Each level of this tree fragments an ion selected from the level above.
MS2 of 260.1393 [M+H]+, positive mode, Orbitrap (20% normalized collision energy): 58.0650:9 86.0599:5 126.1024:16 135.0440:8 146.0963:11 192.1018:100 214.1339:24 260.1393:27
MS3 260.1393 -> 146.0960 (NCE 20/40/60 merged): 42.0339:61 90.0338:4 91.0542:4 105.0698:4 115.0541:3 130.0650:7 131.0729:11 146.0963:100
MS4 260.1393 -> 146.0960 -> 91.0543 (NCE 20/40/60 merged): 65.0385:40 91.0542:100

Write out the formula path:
C14H18N3O2+ -(C4H6N2O2)-> C10H12N+ -(C3H5N)-> C7H7+
{"formula": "C14H17N3O2", "smiles": "CN(CCn1cccn1)C(C(=O)O)c1ccccc1"}
